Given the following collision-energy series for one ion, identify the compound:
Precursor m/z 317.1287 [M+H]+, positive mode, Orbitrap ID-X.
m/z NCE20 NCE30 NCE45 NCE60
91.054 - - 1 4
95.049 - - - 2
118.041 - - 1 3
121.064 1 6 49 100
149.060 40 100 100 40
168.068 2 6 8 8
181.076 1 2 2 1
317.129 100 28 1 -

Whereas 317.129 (C20H17N2O2+) is the most intense fragment under gentle conditions, 121.064 (C8H9O+) prevails under harsh ones.
Product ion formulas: 149.060 C9H9O2+, 121.064 C8H9O+. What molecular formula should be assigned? C20H16N2O2. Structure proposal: CC(=O)Oc1ccc(Cn2cnc3cc4ccccc4cc32)cc1.
